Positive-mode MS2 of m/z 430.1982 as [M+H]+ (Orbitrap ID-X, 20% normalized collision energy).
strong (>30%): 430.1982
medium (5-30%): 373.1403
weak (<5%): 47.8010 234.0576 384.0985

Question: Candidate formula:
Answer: C23H23N7O2
Question: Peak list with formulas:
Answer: 373.1403 C20H17N6O2+
Question: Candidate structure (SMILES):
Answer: CN1CCN(c2nc(Nc3ccc4c(c3)OCO4)c3cnn(-c4ccccc4)c3n2)CC1
Question: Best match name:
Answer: N-(2H-1,3-benzodioxol-5-yl)-6-(4-methylpiperazin-1-yl)-1-phenyl-1H-pyrazolo[3,4-d]pyrimidin-4-amine
